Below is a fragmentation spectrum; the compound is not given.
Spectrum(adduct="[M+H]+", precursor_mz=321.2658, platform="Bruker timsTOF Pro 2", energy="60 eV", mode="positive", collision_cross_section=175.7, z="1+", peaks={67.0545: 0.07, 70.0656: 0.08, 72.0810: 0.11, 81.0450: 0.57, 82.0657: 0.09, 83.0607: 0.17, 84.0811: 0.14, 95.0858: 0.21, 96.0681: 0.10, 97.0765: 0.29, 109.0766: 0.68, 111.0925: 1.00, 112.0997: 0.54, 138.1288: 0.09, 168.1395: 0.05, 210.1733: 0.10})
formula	C18H32N4O
smiles	CCn1ccnc1CN1CCN(CC2(O)CCCCC2)CC1C
